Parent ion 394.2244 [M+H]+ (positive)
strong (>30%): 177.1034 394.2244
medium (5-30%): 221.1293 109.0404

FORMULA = C22H27N5O2
GROUPS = amide; alcohol; benzene ring; pyrazole
SMILES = Cc1ccccc1-c1cc(NC(=O)c2cnn(C3CCCC3)c2C)n(CCO)n1
NAME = 1-cyclopentyl-N-[1-(2-hydroxyethyl)-3-(2-methylphenyl)-1H-pyrazol-5-yl]-5-methyl-1H-pyrazole-4-carboxamide
INSTRUMENT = Bruker timsTOF Pro 2
COLLISION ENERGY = 20 eV
CCS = 204.3
